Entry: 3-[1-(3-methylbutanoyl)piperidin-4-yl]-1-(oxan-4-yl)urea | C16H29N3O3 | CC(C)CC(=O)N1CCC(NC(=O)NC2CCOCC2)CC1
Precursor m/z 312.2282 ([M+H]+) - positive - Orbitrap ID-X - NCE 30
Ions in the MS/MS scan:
57.070 179
67.054 103
84.080 999
85.064 416
98.096 114
101.107 636
102.091 896
126.091 121
127.086 506
137.071 225
166.159 566
168.138 296
185.165 697
211.144 407
